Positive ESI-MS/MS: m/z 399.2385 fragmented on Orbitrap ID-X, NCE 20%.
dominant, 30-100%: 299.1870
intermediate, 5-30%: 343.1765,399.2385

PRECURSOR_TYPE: [M+H]+. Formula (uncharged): C22H30N4O3. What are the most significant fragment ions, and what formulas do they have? 343.1765 C18H23N4O3+, 299.1870 C17H23N4O+. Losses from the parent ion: C4H8 (butene) to 343.1765, C5H8O2 (a Boc group, as isobutene + CO2) to 299.1870. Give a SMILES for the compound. CC(C)(C)OC(=O)N1CCCC(C(=O)N2CCC(n3cnc4ccccc43)C2)C1.
